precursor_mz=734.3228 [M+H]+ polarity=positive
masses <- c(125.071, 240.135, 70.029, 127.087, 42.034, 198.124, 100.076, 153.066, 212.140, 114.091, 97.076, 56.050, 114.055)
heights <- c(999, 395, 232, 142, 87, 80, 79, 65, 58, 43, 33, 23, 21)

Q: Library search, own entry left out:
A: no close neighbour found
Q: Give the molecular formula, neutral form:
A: C40H49Cl2N5O4
Q: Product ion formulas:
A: 240.135 C11H18N3O3+, 127.087 C6H11N2O+, 125.071 C6H9N2O+, 70.029 C3H4NO+, 42.034 C2H4N+
Q: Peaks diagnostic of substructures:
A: 100.076 = methylene-morpholinium
Q: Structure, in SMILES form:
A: C1COCCN1C(=O)CN1CCN(C(=O)N2C(c3ccc(C(C)(C)C)cc3OCC)=NC(C)(c3ccc(Cl)cc3)C2(C)c2ccc(Cl)cc2)CC1
Q: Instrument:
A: Orbitrap ID-X, MSn scans merged into one pseudo-MS2
Q: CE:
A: stepped or merged NCE 20/30/40/45/60
